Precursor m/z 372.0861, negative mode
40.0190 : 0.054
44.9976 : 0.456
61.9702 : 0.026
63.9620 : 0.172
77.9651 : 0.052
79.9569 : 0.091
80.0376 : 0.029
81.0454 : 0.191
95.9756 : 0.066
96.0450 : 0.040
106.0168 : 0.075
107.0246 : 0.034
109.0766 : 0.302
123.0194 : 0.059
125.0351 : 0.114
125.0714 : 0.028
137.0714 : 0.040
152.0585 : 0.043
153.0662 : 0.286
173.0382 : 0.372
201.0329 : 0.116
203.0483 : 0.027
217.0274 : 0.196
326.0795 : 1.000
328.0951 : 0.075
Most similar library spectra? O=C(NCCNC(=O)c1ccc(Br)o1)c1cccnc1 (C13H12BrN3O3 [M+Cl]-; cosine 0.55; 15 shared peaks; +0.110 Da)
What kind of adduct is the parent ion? [M+HCOO]-
Predicted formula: C13H17N3O5S
Annotate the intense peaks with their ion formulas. 326.0795 C13H16N3O5S-, 173.0382 C6H9N2O2S-, 153.0662 C7H9N2O2-, 109.0766 C6H9N2-, 44.9976 CHO2-
Suggested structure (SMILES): CCN1C=C(C(=O)OCc2c(C)noc2C)C(C)=NS1(=O)=O
Putative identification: (3,5-DIMETHYL-4-ISOXAZOLYL)METHYL 2-ETHYL-5-METHYL-2H-1,2,6-THIADIAZINE-4-CARBOXYLATE 1,1-DIOXIDE
Which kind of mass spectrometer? Orbitrap ID-X, MSn scans merged into one pseudo-MS2
Energy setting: NCE 15/20/40/60 merged
